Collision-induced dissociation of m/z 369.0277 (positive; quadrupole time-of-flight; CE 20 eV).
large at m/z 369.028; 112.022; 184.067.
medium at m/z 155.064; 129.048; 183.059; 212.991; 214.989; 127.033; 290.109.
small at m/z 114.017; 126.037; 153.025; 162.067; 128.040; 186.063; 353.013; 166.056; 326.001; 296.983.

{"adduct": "[M+H]+", "formula": "C15H17BrN2O2S", "smiles": "Cc1ccc(OC(C)C(=O)NCc2nc(C)cs2)c(Br)c1"}
